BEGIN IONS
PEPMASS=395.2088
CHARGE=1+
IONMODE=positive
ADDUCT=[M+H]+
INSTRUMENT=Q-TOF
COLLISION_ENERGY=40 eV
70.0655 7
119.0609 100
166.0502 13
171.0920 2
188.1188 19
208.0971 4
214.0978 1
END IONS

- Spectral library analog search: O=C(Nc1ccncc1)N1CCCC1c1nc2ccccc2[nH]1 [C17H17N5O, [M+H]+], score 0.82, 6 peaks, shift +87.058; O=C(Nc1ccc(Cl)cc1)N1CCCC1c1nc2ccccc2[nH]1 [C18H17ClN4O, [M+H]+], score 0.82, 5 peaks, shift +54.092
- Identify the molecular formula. C22H26N4O3
- Fingerprint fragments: 70.0655 = pyrrolinium (proline/pyrrolidine immonium)
- Output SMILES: Cc1[nH]c(C(=O)N2CCCC2c2nc3ccccc3[nH]2)c(C)c1C(=O)OC(C)C
